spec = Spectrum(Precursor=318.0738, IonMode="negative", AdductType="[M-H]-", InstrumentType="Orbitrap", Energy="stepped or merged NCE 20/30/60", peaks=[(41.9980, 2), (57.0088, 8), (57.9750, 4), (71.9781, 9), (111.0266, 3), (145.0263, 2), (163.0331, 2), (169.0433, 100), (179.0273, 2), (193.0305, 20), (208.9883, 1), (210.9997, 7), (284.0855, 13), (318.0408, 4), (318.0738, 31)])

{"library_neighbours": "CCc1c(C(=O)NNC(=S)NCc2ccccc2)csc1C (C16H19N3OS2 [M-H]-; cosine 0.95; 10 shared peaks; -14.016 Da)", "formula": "C15H17N3OS2", "fragments": "210.9997 C8H7N2OS2-; 169.0433 C7H9N2OS-; 71.9781 CN2S-; 57.9750 CNS-; 57.0088 CHN2O-", "diagnostic_ions": "41.9980 = cyanate", "smiles": "N(Cc1ccccc1)C(=S)NNC(=O)c1csc(CC)c1"}
